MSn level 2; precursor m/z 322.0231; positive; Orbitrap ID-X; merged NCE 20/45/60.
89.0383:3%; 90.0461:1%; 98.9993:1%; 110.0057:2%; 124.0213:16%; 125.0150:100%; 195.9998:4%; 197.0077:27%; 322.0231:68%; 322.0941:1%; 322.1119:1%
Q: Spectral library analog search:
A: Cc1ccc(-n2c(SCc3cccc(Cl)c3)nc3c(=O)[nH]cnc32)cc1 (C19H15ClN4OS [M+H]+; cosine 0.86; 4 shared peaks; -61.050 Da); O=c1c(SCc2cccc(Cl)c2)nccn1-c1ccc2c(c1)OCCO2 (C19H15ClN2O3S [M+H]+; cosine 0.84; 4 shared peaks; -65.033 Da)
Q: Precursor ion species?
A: [M+H]+
Q: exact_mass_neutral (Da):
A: 321.0161
Q: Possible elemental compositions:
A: C19H6ClF2N (+0.4 ppm), C14H12ClN3S2 (-0.9 ppm), C9H9FN3O7P (-1.2 ppm), C10H9ClFN3O6 (-1.8 ppm), C10H13FN3O2PS2 (-3.9 ppm); 41 CHNOPSFCl formulas within 5 ppm
Q: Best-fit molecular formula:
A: C14H12ClN3S2
Q: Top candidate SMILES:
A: Clc1ccccc1CSc1nnc(-c2cccs2)n1C
